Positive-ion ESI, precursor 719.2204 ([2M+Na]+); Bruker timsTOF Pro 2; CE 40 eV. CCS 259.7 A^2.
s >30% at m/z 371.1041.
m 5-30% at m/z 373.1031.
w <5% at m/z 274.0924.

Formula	C17H20N2O4S
